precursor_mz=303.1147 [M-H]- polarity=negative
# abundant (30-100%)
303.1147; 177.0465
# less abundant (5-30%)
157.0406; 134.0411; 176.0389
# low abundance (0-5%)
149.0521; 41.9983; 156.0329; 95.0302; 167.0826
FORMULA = C16H17FN2O3
SMILES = CC1CC(C(=O)Nc2nc(-c3ccccc3F)co2)CCO1
INSTRUMENT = Orbitrap ID-X
COLLISION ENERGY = merged NCE 20/45/60
